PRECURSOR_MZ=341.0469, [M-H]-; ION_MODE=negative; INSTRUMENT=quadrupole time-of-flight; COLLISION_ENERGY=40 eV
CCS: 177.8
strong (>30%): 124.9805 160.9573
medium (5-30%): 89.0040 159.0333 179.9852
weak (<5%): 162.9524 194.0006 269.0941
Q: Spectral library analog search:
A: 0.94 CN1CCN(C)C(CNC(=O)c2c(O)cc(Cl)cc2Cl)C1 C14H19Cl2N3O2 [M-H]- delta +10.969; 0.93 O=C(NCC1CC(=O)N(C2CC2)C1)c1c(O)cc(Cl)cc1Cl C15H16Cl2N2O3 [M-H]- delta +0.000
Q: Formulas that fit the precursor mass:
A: C15H16Cl2N2O3 (+1.1 ppm), C21H11ClN2O (-5.3 ppm), C13H13Cl2FN6 (-6.1 ppm); 128 CHNOPSFCl formulas within 10 ppm
Q: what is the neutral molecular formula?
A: C15H16Cl2N2O3
Q: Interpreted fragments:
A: 160.9573 C6H3Cl2O-, 124.9805 C6H2ClO-, 89.0040 C6HO-
Q: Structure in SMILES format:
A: Cc1noc(C)c1CC(C)NC(=O)c1c(O)cc(Cl)cc1Cl
Q: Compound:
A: 2,4-dichloro-N-[1-(3,5-dimethyl-1,2-oxazol-4-yl)propan-2-yl]-6-hydroxybenzamide
